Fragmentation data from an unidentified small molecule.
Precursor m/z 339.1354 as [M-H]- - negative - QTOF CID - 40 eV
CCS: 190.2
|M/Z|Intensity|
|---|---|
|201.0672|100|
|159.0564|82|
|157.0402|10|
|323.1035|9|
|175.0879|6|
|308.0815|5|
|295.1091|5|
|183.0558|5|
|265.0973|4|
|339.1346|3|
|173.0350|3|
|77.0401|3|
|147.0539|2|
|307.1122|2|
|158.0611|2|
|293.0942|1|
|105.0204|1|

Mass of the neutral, [M-H]- basis: 339.1354 + 1.0073 = 340.1427 Da
62 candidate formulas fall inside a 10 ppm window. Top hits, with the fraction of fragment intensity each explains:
C12H20N8O2S -0.9 ppm, 100%
C19H20N2O4 +1.1 ppm, 100%
C13H21N6O3P +4.1 ppm, 99%
C17H17FN6O -6.2 ppm, 100%
Candidate C19H20N2O4 preferred (+1.1 ppm, RDBE 11); candidates such as C12H20N8O2S achieve the same coverage only with more heteroatom kinds.
Annotated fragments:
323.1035 C18H15N2O4-, loss of CH4
308.0815 C17H12N2O4-, loss of C2H7
295.1091 C17H15N2O3-, loss of C2H4O
201.0672 C11H9N2O2-, loss of C8H10O2
175.0879 C10H11N2O-, loss of C9H8O3
159.0564 C9H7N2O-, loss of C10H12O3
157.0402 C9H5N2O-, loss of C10H14O3
Assign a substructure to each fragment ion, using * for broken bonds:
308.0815 *Oc1cccc(C(=O)Nc2ccc3c(c2)CCCC(=O)N3)c1O*
201.0672 *C(=O)Nc1ccc2c(c1)CCCC(=O)N2
175.0879 *Nc1ccc2c(c1)CCCC(=O)N2
Conclusion: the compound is COc1cccc(C(=O)Nc2ccc3c(c2)CCCC(=O)N3)c1OC, formula C19H20N2O4.
